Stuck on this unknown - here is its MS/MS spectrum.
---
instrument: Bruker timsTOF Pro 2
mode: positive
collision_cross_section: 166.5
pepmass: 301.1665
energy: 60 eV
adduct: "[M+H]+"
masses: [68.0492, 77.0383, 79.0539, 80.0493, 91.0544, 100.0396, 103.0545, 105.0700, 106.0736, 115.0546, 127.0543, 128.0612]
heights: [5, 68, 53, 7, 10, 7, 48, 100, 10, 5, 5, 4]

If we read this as [M+H]+, the neutral should be 301.1665 - 1.0073 = 300.1592 Da.
The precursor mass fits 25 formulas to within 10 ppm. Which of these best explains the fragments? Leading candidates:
C13H21FN4O3 -1.8 ppm, 97%
C16H20N4O2 +2.0 ppm, 100%
C9H17FN10O +7.1 ppm, 98%
Tie-break: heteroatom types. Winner C16H20N4O2 (+2.0 ppm, RDBE 9); runner-up C9H17FN10O needs more element kinds.
Top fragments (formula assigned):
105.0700 C8H9+, loss of C8H12N4O2
103.0545 C8H7+, loss of C8H14N4O2
100.0396 C4H6NO2+, loss of C12H15N3
91.0544 C7H7+, loss of C9H14N4O2; benzyl/tropylium
80.0493 C5H6N+, loss of C11H15N3O2
79.0539 C6H7+, loss of C10H14N4O2
77.0383 C6H5+, loss of C10H16N4O2; phenyl
Likely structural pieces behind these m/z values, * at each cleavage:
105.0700 *CCc1ccccc1
103.0545 *CCc1ccccc1
91.0544 *Cc1ccccc1
79.0539 *c1ccccc1
Output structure COC1CCN(C(=O)c2cn(CCc3ccccc3)nn2)C1, formula C16H20N4O2.
